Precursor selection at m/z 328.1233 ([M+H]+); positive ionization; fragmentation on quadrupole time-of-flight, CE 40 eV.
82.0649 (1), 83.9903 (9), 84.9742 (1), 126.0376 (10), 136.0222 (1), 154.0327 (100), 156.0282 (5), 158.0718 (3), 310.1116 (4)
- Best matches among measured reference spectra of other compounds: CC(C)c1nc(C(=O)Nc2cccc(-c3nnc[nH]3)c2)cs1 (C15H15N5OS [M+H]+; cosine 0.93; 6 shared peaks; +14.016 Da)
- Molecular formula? C16H17N5OS
- 2D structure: CC(C)c1nc(C(=O)Nc2cccc(-c3ncn(C)n3)c2)cs1
